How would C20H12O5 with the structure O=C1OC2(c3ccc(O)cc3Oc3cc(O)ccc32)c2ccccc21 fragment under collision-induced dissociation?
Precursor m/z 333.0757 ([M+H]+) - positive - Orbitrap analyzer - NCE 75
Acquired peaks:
<MZ>287.0706 231.0807 202.0779 215.0859 259.0755 289.0863 271.0758 203.0857 258.0678 333.0760 243.0807 189.0701 229.0498 261.0912 242.0730 233.0965</MZ>
<abundance>100 74 68 44 43 43 41 39 24 20 15 15 14 13 12 12</abundance>
<assignment>"C19H11O3+" "" "" "" "C18H11O2+" "C19H13O3+" "C19H11O2+" "" "C18H10O2+" "C20H13O5+" "C18H11O+" "" "C13H9O4+" "C18H13O2+" "C18H10O+" ""</assignment>
